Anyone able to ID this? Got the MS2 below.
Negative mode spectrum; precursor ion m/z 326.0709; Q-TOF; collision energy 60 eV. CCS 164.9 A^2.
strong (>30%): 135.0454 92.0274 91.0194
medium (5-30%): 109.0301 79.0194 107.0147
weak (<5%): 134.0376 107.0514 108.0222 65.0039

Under [M-H]-, neutral M equals 326.0709 + 1.0073 = 327.0782 Da.
Mass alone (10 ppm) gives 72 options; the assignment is C14H17NO6S, error +1.6 ppm, RDBE 7.
Sub-formulas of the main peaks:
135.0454 C8H7O2-, loss of C6H9NO4S
134.0376 C8H6O2-, loss of C6H10NO4S
109.0301 C6H5O2-, loss of C8H11NO4S
107.0514 C7H7O-, loss of C7H9NO5S
107.0147 C6H3O2-, loss of C8H13NO4S
92.0274 C6H4O-, loss of C8H12NO5S
91.0194 C6H3O-, loss of C8H13NO5S
79.0194 C5H3O-, loss of C9H13NO5S
Annotation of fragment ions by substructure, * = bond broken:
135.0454 *c1cccc2c1OCCO2
134.0376 *c1cccc2c1OCCO2
Pretty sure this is S(=O)(=O)(c1cccc2c1OCCO2)N1C(C)CCC1C(=O)O - formula checks out as C14H17NO6S.
